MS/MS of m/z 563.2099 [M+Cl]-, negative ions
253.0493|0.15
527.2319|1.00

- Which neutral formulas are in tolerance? C27H36N4O5S (-0.3 ppm), C23H32F4N8S (-0.3 ppm), C17H37FN10O4S2 (-3.7 ppm), C34H37ClO3 (-5.0 ppm); 168 CHNOPSFCl formulas within 5 ppm
- What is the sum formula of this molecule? C27H36N4O5S
- For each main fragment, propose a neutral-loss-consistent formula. 527.2319 C27H35N4O5S-
- How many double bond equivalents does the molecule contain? 12
- Which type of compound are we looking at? Indoles and derivatives / Indolecarboxylic acids and derivatives
- Inferred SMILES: CCS(=O)(=O)N1CCC(C(C)n2c(C)c(C(=O)NCc3c(OC)cc(C)[nH]c3=O)c3ccccc32)CC1
- Which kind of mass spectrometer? Orbitrap ID-X
- Energy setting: 20% (normalized)
